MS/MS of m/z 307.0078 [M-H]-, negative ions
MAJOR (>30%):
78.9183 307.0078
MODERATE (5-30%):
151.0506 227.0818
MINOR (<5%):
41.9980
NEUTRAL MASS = 308.0160
FORMULA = C13H13BrN2O2
FRAGMENTS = 227.0818 C13H11N2O2-; 151.0506 C7H7N2O2-; 78.9183 Br-
DIAGNOSTIC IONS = 78.9183 = bromide, 41.9980 = cyanate
SMILES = O=C1C=C(NNC(=O)c2ccccc2Br)CCC1
INSTRUMENT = Orbitrap ID-X
COLLISION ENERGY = NCE 20%
